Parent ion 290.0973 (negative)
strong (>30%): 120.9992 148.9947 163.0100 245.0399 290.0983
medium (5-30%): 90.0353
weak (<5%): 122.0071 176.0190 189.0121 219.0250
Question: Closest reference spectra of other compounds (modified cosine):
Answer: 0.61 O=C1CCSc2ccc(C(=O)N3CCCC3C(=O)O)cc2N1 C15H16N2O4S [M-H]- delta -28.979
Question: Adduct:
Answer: [M-H]-
Question: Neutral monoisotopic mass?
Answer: 291.1041
Question: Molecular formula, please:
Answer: C14H17N3O2S
Question: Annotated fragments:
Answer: 163.0100 C8H5NOS-, 148.9947 C7H3NOS-, 120.9992 C6H3NS-
Question: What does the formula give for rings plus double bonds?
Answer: 8
Question: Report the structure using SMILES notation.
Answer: CN(C)C1CCN(C(=O)c2nc3ccc(O)cc3s2)C1
Question: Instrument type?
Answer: Bruker timsTOF Pro 2
Question: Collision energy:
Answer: 40 eV
Question: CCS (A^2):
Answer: 174.8
